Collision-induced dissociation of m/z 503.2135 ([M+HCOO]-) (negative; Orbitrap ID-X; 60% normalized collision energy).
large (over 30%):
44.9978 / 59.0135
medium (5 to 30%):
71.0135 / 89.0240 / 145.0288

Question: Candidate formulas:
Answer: C18H30F4N4O5 (+0.1 ppm), C22H34O10 (+0.2 ppm), C11H30F4N10O3S (-1.4 ppm), C21H30ClF3N6 (-4.3 ppm); 83 CHNOPSFCl formulas within 5 ppm
Question: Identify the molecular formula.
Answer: C22H34O10
Question: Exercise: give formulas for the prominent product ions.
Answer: 71.0135 C3H3O2-, 59.0135 C2H3O2-, 44.9978 CHO2-
Question: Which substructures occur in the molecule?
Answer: ester, ketone, alcohol, methoxy, glycoside
Question: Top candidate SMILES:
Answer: C=C(C(=O)OC)C1CCC2(C)C(OC3OC(CO)C(O)C(O)C3O)CC(=O)C(C)C2C1O
